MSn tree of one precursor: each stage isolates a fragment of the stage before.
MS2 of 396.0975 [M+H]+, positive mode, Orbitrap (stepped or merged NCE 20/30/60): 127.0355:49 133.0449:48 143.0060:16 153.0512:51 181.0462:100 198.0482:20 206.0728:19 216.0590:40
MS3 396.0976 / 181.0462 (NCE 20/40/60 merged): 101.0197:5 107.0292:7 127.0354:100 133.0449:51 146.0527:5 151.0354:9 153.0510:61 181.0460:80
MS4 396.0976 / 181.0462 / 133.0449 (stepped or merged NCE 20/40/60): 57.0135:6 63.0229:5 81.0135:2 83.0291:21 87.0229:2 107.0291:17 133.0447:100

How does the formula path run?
C20H18ClF3NO2+, minus C10H11ClFNO gives C10H7F2O+, minus CHFO gives C9H6F+
1. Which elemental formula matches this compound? C20H17ClF3NO2
2. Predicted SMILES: C1(c2ccc(Cl)c(F)c2)OCCC1NC(=O)C1CC1c1c(F)cccc1F
